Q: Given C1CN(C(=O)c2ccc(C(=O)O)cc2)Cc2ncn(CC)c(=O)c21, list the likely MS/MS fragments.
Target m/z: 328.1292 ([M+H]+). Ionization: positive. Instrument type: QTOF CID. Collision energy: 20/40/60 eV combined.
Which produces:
328.1297 / 100 <C17H18N3O4+> | 300.0981 / 8 <C15H14N3O4+> | 149.0236 / 77 <C8H5O3+> | 123.0557 / 3 <C6H7N2O+> | 121.0288 / 21 <C7H5O2+> | 107.0608 / 3 <C6H7N2+> | 98.0605 / 2 | 95.0610 / 3 <C5H7N2+> | 93.0337 / 3 <C6H5O+> | 80.0502 / 2 | 65.0391 / 3
